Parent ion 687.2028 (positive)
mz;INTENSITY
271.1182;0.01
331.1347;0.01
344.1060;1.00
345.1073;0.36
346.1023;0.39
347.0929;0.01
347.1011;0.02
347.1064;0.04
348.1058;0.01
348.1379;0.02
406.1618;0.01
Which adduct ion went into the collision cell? [2M+H]+. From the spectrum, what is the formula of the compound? C19H18ClNO3. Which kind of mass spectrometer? Bruker timsTOF Pro 2. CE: 20 eV. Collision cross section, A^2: 248.3.
